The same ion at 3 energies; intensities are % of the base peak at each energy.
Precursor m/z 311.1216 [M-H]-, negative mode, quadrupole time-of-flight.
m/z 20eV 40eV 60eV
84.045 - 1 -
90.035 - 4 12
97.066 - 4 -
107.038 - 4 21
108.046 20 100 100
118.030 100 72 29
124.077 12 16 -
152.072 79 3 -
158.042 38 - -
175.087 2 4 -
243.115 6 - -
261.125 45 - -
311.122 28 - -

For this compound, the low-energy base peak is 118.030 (C7H4NO-) and the high-energy base peak is 108.046 (C6H6NO-).
Proposed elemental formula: C15H18F2N2O3. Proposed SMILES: O=C(CCCNC(=O)C1CC1)Nc1ccccc1OC(F)F. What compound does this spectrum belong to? 4-(cyclopropylformamido)-N-[2-(difluoromethoxy)phenyl]butanamide.
